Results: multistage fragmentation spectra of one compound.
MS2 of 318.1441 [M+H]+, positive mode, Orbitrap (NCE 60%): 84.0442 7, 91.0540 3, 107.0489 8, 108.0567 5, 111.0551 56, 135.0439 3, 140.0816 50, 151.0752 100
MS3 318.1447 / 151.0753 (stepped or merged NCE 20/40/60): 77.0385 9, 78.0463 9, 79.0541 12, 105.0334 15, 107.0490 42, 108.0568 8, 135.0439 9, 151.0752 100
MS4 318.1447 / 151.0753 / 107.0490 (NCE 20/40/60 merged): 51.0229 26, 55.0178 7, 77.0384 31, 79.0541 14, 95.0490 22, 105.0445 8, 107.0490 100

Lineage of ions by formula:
C16H20N3O4+, minus C7H9N3O2 gives C9H11O2+, minus C2H4O gives C7H7O+
Formula: C16H19N3O4
Smiles: c1(=O)cc(C)[nH]c(CNC(=O)Cc2ccc(OC)c(OC)c2)n1
